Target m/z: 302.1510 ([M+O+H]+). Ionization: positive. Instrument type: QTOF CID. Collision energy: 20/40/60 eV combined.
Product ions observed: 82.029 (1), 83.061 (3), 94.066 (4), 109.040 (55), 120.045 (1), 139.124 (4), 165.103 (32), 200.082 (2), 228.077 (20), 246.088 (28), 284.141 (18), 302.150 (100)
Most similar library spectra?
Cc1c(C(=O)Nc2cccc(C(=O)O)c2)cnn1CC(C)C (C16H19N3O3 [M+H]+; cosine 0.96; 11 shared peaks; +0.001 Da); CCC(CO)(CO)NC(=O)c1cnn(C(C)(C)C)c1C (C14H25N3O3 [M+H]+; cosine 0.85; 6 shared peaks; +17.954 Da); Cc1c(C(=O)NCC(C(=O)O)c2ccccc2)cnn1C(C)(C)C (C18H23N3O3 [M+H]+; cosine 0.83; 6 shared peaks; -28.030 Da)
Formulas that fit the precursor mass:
C7H21FN7O2P (+3.4 ppm), C16H19N3O2 (+3.8 ppm), C8H23N5O4S (+6.1 ppm), C11H17F2N7 (-8.9 ppm); 21 CHNOPSFCl formulas within 10 ppm
Write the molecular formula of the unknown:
C16H19N3O2
Best-matching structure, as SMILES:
COc1ccc2c(c1)CCN(c1cc(O)nc(C)n1)CC2
